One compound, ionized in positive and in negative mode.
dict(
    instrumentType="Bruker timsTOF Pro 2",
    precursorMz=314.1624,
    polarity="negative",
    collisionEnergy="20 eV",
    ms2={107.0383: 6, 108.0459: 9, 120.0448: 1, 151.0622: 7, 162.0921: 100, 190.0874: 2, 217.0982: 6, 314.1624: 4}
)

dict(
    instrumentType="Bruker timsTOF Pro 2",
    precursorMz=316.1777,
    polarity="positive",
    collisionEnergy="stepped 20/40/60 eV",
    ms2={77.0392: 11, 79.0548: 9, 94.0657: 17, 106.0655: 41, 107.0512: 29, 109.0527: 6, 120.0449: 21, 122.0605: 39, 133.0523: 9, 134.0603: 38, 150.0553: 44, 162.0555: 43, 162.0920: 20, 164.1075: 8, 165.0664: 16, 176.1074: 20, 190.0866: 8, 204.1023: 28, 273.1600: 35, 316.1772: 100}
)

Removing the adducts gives 315.1697 from 314.1624 as [M-H]-; 315.1704 from 316.1777 as [M+H]+.
Q: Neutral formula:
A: C16H21N5O2
Q: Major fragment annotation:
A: from the [M-H]- precursor, 162.0921 C10H12NO-; 151.0622 C6H7N4O-; 108.0459 C6H6NO-; 107.0383 C4H3N4-
Q: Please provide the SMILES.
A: CCC1CN(C(=O)Cn2nnnc2C(C)C)c2ccccc2O1
